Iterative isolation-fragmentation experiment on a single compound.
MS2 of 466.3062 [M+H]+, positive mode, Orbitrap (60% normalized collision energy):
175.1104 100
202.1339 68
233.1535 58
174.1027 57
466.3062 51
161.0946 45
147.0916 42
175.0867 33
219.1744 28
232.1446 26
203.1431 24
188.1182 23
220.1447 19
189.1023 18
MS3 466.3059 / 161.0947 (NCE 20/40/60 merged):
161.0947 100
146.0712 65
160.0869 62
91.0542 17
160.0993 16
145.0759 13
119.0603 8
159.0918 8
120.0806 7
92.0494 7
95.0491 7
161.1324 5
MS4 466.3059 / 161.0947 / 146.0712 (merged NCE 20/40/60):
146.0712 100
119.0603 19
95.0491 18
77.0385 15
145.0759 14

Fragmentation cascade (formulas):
C28H40N3O3+, minus C19H29O3 gives C9H11N3+, minus CH3 gives C8H8N3+
1. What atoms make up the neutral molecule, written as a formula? C28H39N3O3
2. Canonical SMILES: Cc1cc2nc(NCCCO)n(CC(=O)c3cc(C(C)(C)C)c(O)c(C(C)(C)C)c3)c2cc1C
